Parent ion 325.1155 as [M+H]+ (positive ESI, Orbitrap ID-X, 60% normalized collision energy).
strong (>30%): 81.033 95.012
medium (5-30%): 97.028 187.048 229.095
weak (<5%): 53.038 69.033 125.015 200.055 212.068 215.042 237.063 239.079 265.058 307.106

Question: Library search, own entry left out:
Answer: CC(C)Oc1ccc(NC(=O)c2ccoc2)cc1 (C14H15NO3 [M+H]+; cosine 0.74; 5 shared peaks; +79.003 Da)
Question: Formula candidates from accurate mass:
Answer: C16H15F3N2O2 (-1.0 ppm), C17H19F2O2P (-2.6 ppm), C11H13FN8O3 (-3.8 ppm), C12H25N2O2PS2 (-4.0 ppm); 32 CHNOPSFCl formulas within 5 ppm
Question: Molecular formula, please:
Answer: C16H15F3N2O2
Question: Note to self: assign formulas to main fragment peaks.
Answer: 229.095 C11H12F3N2+, 200.055 C9H7F3N2+, 187.048 C8H6F3N2+, 97.028 C5H5O2+, 95.012 C5H3O2+
Question: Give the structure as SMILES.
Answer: O=C(Nc1cc(C(F)(F)F)ccc1N1CCCC1)c1ccco1
